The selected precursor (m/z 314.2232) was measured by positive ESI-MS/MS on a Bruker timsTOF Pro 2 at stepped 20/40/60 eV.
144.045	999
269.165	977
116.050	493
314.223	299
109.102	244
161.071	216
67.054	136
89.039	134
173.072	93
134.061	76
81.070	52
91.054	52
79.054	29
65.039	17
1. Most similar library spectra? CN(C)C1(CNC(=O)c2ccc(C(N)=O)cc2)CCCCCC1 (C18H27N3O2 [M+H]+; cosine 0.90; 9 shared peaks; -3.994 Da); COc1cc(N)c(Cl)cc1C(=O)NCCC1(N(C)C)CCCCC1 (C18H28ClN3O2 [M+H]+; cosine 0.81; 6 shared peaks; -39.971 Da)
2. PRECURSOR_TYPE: [M+H]+
3. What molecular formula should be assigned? C19H27N3O
4. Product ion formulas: 269.165 C17H21N2O+; 144.045 C9H6NO+; 116.050 C8H6N+
5. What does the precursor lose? C2H7N (dimethylamine or ethylamine) to 269.165
6. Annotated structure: CN(C)C1(CNC(=O)c2cccc(CC#N)c2)CCCCCC1
